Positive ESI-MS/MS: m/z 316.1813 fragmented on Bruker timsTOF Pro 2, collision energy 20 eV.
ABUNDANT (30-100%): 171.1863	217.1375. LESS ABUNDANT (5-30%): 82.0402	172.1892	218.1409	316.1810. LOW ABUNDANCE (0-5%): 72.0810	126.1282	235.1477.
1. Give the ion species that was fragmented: [M+H]+
2. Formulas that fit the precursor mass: C13H22F5N3 (+2.0 ppm), C13H25N5O2S (+3.6 ppm), C15H26ClN3O2 (+8.5 ppm); 23 CHNOPSFCl formulas within 10 ppm
3. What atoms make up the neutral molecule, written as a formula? C13H25N5O2S
4. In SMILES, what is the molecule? CN(C)CCN(C1CCCCC1)S(=O)(=O)c1cnnn1C
